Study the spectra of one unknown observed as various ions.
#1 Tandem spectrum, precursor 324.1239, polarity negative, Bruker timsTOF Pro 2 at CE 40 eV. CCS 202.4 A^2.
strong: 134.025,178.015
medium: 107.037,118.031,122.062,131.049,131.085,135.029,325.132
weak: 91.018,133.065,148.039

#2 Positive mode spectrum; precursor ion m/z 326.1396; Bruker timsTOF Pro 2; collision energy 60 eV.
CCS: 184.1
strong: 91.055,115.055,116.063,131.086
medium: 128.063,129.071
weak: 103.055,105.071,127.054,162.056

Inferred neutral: 325.1312 from 324.1239 as [M-H]-, 325.1323 from 326.1396 as [M+H]+
1. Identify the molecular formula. C19H19NO4
2. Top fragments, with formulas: from the [M+H]+ precursor, 131.086 C10H11+; 129.071 C10H9+; 116.063 C9H8+; 115.055 C9H7+; 91.055 C7H7+
3. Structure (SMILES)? COc1cc(NC(=O)C2(c3cccc(C)c3)CC2)ccc1C(=O)O
